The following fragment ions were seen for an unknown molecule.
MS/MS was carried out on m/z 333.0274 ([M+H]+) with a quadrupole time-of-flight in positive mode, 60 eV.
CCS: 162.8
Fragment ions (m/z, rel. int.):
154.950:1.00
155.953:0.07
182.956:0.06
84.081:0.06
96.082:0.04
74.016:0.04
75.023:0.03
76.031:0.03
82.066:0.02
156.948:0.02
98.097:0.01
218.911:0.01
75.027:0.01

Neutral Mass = 332.0194
Precursor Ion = C12H18BrN2O2S+
Fragments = 154.950 C6H4Br+; 96.082 C6H10N+; 84.081 C5H10N+
Diagnostic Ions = 84.081 = tetrahydropyridinium (piperidine type)
Formula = C12H17BrN2O2S
Rdbe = 5
Groups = primary amine, sulfonamide, benzene ring, piperidine, aryl bromide
Smiles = NCC1CCCCN1S(=O)(=O)c1ccccc1Br
Name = 1-[1-(2-bromobenzenesulfonyl)piperidin-2-yl]methanamine
